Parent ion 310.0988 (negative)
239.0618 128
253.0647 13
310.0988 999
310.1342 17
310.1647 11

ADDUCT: [M-H]-
CANDIDATE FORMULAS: C13H23Cl2NO3 (+1.9 ppm), C10H22N3O4PS (-2.5 ppm), C17H14FN3O2 (-3.0 ppm), C9H16ClF2N7O (-3.9 ppm), C11H19ClFN3O4 (+4.1 ppm); 22 CHNOPSFCl formulas within 5 ppm
FORMULA: C17H14FN3O2
SMILES: O=C(Nc1ccc(-c2nnc(CC)o2)cc1)c1ccc(F)cc1
INSTRUMENT: Orbitrap ID-X
COLLISION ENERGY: NCE 20
